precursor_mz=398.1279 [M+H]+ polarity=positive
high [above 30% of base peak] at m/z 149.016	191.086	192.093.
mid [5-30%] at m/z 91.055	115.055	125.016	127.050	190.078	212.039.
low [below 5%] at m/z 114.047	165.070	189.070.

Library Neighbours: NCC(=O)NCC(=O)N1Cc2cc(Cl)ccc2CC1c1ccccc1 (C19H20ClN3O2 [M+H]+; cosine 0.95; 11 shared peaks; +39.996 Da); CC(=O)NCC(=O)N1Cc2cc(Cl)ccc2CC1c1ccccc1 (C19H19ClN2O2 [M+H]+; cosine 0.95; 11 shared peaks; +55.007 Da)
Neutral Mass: 397.1193
Candidate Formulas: C13H20N9O2PS (+2.0 ppm), C21H20ClN3O3 (+3.3 ppm), C14H17ClFN9O2 (+7.2 ppm); 153 CHNOPSFCl formulas within 10 ppm
Formula: C21H20ClN3O3
Groups: amide; imide; urea; benzene ring; aryl chloride
Smiles: CN1C(=O)CN(CC(=O)N2Cc3cc(Cl)ccc3CC2c2ccccc2)C1=O
Instrument: Bruker timsTOF Pro 2
Collision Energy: 60 eV
Ccs: 192.6
